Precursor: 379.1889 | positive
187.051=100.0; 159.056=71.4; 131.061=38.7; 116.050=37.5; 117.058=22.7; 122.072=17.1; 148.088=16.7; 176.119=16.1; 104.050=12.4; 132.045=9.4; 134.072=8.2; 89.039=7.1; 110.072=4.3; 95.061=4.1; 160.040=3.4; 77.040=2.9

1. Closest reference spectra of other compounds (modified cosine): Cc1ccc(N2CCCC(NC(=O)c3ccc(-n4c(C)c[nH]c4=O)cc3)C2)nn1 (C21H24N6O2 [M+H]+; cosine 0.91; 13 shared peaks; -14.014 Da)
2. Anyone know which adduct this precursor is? [M+H]+
3. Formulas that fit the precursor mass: C14H24F2N6O4 (-2.9 ppm), C20H22N6O2 (+3.2 ppm), C15H30F4N2S2 (+7.9 ppm); 80 CHNOPSFCl formulas within 10 ppm
4. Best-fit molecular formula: C20H22N6O2
5. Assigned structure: c1(C(=O)NC2CCCN(c3ccc(C)nn3)C2)ccc(-n2cc[nH]c2=O)cc1
6. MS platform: Bruker timsTOF Pro 2
7. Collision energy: 60 eV
8. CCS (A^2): 185.1
